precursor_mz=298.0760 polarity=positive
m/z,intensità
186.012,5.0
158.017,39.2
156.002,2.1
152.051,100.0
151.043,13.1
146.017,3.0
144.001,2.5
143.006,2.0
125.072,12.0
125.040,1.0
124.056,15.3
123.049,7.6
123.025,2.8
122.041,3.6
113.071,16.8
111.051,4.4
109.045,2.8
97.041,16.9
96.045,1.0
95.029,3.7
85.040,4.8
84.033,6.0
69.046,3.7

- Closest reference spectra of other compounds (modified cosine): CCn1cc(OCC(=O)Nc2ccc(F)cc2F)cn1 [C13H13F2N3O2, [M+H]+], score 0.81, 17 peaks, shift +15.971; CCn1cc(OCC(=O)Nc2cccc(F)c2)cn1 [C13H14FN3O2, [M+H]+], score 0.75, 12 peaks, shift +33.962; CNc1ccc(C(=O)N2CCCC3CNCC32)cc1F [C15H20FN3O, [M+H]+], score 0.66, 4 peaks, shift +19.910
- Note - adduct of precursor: [M+H]+
- Predicted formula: C13H13ClFN3O2
- What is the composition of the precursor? C13H14ClFN3O2+
- What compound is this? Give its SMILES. Fc1ccc(NC(=O)COc2cnn(CC)c2)c(Cl)c1
- Putative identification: N-(2-chloro-4-fluorophenyl)-2-[(1-ethyl-1H-pyrazol-4-yl)oxy]acetamide
- Which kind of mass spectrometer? Bruker timsTOF Pro 2
- Collision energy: 40 eV
- CCS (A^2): 171.6
